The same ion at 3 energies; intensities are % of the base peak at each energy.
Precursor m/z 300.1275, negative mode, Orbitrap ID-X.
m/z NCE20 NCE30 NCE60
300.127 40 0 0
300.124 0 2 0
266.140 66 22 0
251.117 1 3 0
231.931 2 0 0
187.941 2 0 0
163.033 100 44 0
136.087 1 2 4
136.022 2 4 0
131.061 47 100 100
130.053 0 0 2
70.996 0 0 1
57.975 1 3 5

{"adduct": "[M-H]-", "fragments": "163.033 C8H7N2S-", "formula": "C15H19N5S", "smiles": "Cc1ccc(NC(=S)NN(C)c2nc(C)cnc2C)cc1"}
